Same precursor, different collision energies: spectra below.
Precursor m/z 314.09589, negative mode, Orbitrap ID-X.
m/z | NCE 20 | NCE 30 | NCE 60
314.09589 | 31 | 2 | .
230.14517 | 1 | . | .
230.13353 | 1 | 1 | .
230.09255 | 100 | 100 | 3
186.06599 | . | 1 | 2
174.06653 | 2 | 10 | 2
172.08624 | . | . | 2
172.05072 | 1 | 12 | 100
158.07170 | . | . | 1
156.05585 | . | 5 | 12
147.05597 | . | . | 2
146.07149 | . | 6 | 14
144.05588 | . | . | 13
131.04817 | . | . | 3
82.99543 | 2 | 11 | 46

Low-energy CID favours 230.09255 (C12H12N3O2-), whereas high-energy CID favours 172.05072 (C9H6N3O-).
Q: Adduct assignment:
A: [M-H]-
Q: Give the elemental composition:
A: C16H17N3O2S
Q: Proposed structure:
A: O=C(Cn1c(NCCCO)nc2ccccc21)c1cccs1
